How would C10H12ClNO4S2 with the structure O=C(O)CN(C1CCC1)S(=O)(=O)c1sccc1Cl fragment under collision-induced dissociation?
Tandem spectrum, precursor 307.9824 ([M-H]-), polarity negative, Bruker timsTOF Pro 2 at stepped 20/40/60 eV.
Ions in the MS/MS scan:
[116.957, 1.00] C4H2ClS-; [180.919, 0.22] C4H2ClO2S2-; [249.978, 0.17] C8H9ClNO2S2-; [307.983, 0.03] C10H11ClNO4S2-
Collision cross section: 160.1
